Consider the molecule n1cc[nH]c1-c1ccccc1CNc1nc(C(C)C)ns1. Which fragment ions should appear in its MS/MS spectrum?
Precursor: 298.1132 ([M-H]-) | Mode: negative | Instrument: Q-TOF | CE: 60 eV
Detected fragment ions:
100.022 16
141.046 24 C9H5N2-
142.044 31 C5H8N3S-
143.061 32 C9H7N2-
143.067 6
155.061 100 C10H7N2-
160.020 3
160.024 4
168.055 2
170.074 2 C10H8N3-
186.025 3
CCS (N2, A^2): 172.9
